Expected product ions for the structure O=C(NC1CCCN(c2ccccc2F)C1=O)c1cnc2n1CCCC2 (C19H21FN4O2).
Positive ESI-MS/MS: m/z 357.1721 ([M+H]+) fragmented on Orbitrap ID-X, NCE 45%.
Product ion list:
peak_mz:
166.0977,164.0872,149.0710,123.0916
Intensity:
100,48,27,8
ann:
C8H12N3O+,C10H11FN+,C8H9N2O+,C7H11N2+
